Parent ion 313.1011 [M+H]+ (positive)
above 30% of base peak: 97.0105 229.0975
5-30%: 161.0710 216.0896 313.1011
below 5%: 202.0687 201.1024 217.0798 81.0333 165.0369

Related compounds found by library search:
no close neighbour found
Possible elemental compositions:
C13H19ClF2O4 (-0.5 ppm), C11H22Cl2N4S (-1.3 ppm), C17H16N2O2S (+1.8 ppm), C14H15ClF2N4 (-4.8 ppm); 28 CHNOPSFCl formulas within 5 ppm
Top-ranked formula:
C17H16N2O2S
Identified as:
N-{2-methyl-4-[(2-thienylmethyl)amino]phenyl}-2-furamide
Structure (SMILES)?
c1ccc(CNc2ccc(NC(=O)c3ccco3)c(C)c2)s1
Which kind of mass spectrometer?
Orbitrap ID-X
Collision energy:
NCE 20%
